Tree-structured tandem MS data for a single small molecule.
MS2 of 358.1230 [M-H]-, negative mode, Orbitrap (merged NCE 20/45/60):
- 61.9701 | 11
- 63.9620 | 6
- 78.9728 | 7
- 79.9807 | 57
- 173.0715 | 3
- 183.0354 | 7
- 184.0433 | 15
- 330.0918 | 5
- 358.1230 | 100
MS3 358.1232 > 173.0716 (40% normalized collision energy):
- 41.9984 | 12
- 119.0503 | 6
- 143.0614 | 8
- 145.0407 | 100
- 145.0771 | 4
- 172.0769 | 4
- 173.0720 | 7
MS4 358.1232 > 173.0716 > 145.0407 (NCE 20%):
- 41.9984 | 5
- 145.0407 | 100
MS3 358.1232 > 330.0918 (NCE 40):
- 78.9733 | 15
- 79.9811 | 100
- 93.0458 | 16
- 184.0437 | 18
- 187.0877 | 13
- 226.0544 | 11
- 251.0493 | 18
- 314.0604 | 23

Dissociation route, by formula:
C18H20N3O3S- -(C8H11NO2S)-> C10H9N2O- -(C2H4)-> C8H5N2O-
C18H20N3O3S- -(C2H4)-> C16H16N3O3S-
1. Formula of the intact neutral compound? C18H21N3O3S
2. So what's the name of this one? 3,4-dimethyl-5-[2-(pyridin-4-yl)pyrrolidine-1-carbonyl]benzene-1-sulfonamide
3. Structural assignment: Cc1cc(S(N)(=O)=O)cc(C(=O)N2CCCC2c2ccncc2)c1C
